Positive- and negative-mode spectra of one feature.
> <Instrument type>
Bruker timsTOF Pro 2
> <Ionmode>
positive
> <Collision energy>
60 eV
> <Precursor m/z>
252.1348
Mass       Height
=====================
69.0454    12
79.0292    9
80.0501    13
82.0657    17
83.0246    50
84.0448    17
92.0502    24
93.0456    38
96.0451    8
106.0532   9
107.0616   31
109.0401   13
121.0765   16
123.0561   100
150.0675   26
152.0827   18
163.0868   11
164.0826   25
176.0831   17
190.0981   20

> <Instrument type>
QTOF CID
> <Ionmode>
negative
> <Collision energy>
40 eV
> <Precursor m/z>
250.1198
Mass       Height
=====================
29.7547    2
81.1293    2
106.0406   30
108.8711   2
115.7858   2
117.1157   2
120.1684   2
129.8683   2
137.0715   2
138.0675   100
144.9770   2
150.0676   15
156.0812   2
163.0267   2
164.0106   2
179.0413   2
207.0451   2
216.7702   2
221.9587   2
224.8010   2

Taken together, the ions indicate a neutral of 251.1275 from 252.1348 as [M+H]+, 251.1271 from 250.1198 as [M-H]-.
formula	C12H17N3O3
fragments	from the [M-H]- precursor, 150.0676 C7H8N3O-; 138.0675 C6H8N3O-; 106.0406 C5H4N3-
smiles	COc1cc(C)nc(N2CC(C)C(C(=O)O)C2)n1
